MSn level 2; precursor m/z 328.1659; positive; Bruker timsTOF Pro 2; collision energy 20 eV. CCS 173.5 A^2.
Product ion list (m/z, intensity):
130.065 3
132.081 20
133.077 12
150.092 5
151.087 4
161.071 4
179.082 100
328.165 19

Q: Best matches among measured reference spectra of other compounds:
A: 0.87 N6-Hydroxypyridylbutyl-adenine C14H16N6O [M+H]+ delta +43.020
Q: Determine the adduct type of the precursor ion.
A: [M+H]+
Q: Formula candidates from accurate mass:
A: C18H21N3O3 (+1.0 ppm), C11H21N9OS (-1.1 ppm), C12H23F2N3O5 (-6.0 ppm), C18H24ClF2N (+6.4 ppm), C12H26ClN3O5 (+7.7 ppm); 37 CHNOPSFCl formulas within 10 ppm
Q: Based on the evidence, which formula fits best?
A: C18H21N3O3
Q: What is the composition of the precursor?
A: C18H22N3O3+
Q: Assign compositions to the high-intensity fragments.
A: 179.082 C9H11N2O2+, 161.071 C9H9N2O+, 151.087 C8H11N2O+, 150.092 C9H12NO+, 133.077 C8H9N2+, 132.081 C9H10N+, 130.065 C9H8N+
Q: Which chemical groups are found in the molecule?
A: amide; alcohol; benzene ring; pyrazole
Q: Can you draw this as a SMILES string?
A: O=C(c1c[nH]nc1C1CCOCC1)N1CC(CO)c2ccccc21
